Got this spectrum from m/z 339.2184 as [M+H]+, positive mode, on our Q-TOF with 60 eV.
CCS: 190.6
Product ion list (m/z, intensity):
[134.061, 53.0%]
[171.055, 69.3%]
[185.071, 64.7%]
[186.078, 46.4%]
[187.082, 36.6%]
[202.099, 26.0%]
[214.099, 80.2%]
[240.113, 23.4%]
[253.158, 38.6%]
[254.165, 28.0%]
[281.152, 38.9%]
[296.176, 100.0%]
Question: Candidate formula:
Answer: C20H26N4O
Question: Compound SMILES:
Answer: COc1ccc(-c2nccc(N3CCC(C4CCNC4)CC3)n2)cc1
